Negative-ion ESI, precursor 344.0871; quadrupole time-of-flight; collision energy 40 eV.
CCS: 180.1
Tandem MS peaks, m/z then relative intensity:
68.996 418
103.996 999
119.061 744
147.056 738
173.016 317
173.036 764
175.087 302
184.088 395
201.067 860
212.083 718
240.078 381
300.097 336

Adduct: [M-H]-
Deduce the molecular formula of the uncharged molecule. C14H14F3N3O4
SMILES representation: FC(F)(F)CNC(=O)C1CCCN1C(=O)c1ccc(C(=O)O)cn1
